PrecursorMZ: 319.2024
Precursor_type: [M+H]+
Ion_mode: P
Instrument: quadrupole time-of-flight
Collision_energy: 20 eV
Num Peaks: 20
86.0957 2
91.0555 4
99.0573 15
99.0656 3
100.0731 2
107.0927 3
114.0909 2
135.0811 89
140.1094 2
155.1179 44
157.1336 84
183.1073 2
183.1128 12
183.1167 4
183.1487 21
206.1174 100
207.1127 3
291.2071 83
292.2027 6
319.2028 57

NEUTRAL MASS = 318.1943
PRECURSOR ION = C18H27N2O3+
FRAGMENTS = 291.2071 C17H27N2O2+, 206.1174 C12H16NO2+, 157.1336 C8H17N2O+, 155.1179 C8H15N2O+, 135.0811 C9H11O+
NEUTRAL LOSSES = CO (carbon monoxide) to 291.2071
FORMULA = C18H26N2O3
RDBE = 7
GROUPS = amide; lactam; benzene ring; piperazine
SMILES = CCCCC1C(=O)NCCN1C(=O)C(C)Oc1cccc(C)c1
